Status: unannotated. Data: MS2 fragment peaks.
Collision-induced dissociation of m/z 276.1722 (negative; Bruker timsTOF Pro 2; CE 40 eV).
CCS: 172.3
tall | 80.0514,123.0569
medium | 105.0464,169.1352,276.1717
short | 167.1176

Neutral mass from [M-H]-: 276.1722 + 1.0073 = 277.1795 Da.
10 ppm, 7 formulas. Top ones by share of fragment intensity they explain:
C15H23N3O2 +1.6 ppm, 100%
C10H24ClN7 +4.7 ppm, 93%
C8H20FN9O +7.2 ppm, 93%
Given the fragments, C15H23N3O2 is the most plausible formula (+1.6 ppm; RDBE 6).
Interpretation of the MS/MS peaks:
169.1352 C9H17N2O-, loss of C6H5NO
123.0569 C6H7N2O-, loss of C9H15NO
105.0464 C6H5N2-, loss of C9H17NO2
80.0514 C5H6N-, loss of C10H16N2O2
Assign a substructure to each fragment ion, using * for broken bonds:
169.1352 *NC1CCC(=O)NC1C(C)(C)C
123.0569 *NC(=O)c1[nH]ccc1C
80.0514 *c1[nH]ccc1C
These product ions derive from Cc1cc[nH]c1C(=O)NC1CCC(=O)NC1C(C)(C)C, molecular formula C15H23N3O2.
